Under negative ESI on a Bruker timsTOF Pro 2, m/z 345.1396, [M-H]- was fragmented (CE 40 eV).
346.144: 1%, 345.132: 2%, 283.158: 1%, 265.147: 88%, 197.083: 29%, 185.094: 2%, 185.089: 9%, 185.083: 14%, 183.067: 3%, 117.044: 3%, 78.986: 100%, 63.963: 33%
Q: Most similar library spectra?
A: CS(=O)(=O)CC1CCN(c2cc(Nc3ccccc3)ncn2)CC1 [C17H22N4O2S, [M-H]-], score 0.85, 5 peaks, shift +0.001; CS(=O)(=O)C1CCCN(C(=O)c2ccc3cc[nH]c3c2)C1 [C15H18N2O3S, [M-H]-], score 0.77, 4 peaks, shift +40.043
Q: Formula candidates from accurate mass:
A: C18H28Cl2O2 (+0.7 ppm), C11H21F3N4O5 (+1.4 ppm), C17H22N4O2S (+1.5 ppm); 69 CHNOPSFCl formulas within 10 ppm
Q: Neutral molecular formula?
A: C17H22N4O2S
Q: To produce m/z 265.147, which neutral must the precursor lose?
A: CH4O2S
Q: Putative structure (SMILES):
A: CS(=O)(=O)C1CCCN(c2cc(Nc3ccccc3)ncn2)CC1
